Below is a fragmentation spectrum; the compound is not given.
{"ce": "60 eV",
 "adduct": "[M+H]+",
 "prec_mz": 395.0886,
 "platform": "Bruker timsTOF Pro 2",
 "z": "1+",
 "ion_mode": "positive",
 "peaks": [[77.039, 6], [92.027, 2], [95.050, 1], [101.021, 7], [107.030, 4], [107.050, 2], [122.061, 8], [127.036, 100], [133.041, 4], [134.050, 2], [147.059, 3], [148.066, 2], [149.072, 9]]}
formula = C18H16F2N2O4S
smiles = COc1ccc(-c2noc(C(C)S(=O)(=O)Cc3ccc(F)c(F)c3)n2)cc1
name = 5-{1-[(3,4-difluorophenyl)methanesulfonyl]ethyl}-3-(4-methoxyphenyl)-1,2,4-oxadiazole
